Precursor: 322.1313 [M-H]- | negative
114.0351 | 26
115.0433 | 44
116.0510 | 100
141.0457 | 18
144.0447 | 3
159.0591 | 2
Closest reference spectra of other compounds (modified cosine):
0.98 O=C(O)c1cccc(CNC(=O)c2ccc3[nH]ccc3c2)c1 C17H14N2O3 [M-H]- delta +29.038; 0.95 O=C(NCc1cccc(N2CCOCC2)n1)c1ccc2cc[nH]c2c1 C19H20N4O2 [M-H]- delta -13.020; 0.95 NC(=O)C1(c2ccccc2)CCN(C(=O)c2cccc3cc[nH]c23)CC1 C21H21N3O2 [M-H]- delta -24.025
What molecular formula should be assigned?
C17H17N5O2
Hydrogen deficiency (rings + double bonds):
12
Report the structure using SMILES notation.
Cn1cc(N2CCC(NC(=O)c3ccc4cc[nH]c4c3)C2=O)cn1
MS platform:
Bruker timsTOF Pro 2
Which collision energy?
60 eV
Collision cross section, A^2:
187.2
